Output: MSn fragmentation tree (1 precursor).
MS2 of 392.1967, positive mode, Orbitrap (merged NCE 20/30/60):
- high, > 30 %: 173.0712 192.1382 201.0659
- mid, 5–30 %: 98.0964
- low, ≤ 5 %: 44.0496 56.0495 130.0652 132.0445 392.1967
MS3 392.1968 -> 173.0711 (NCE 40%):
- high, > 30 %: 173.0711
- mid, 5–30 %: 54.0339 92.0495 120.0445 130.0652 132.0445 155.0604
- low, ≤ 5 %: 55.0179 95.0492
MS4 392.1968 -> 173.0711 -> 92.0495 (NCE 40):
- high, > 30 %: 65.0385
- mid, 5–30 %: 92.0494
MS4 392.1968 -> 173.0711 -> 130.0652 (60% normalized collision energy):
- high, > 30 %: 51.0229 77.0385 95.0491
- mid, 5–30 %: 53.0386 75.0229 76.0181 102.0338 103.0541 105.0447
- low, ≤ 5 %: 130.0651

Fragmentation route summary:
C23H26N3O3+ -(C13H17NO2)-> C10H9N2O+ -(C4H3NO)-> C6H6N+
C23H26N3O3+ -(C13H17NO2)-> C10H9N2O+ -(CHNO)-> C9H8N+
ADDUCT	[M+H]+
FORMULA	C23H25N3O3
SMILES	O=C(CCc1nc2ccccc2c(=O)[nH]1)N1CCC(COc2ccccc2)CC1
